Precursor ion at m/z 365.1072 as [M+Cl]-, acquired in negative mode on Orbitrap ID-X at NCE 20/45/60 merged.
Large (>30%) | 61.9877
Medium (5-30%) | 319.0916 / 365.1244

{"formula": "C18H19FN2O3", "smiles": "C1CCc2c(C(=O)NCc3ccc(F)cc3)c(OC)cc(=O)n2C1"}
